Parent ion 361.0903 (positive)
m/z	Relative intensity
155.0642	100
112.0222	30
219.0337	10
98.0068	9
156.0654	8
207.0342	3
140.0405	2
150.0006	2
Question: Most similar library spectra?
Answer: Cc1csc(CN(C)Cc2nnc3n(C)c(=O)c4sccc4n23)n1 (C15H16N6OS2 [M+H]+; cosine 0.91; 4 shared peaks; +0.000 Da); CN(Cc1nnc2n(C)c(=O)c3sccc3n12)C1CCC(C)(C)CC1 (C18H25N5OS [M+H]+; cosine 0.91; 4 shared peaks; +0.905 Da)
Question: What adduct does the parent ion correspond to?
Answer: [M+H]+
Question: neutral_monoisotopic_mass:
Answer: 360.0827
Question: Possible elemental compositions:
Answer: C15H16N6OS2 (+0.9 ppm), C14H13ClN8O2 (-5.5 ppm), C13H16N2O10 (+7.0 ppm); 131 CHNOPSFCl formulas within 10 ppm
Question: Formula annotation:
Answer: C15H16N6OS2
Question: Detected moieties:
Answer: tertiary amine, thiophene, thiazole, pyrimidine
Question: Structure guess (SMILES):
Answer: CN(CCc1nccs1)Cc1nnc2n(C)c(=O)c3sccc3n12
Question: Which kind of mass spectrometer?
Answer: Bruker timsTOF Pro 2
Question: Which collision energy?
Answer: 40 eV
Question: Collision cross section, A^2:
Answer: 179.9
